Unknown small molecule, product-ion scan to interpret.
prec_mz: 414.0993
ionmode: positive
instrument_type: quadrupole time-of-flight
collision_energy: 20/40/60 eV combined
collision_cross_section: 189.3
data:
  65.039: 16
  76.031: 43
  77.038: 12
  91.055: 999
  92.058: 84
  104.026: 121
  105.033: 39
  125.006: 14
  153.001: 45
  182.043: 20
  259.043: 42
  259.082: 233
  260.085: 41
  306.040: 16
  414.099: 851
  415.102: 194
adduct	[M+H]+
precursor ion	C19H19F3NO4S+
fragments	153.001 C7H5O2S+, 104.026 C7H4O+, 91.055 C7H7+
diagnostic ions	91.055 = benzyl/tropylium
formula	C19H18F3NO4S
rdbe	10
smiles	O=C(c1cccc(S(=O)(=O)Cc2ccccc2)c1)N1CCC(O)(C(F)(F)F)C1
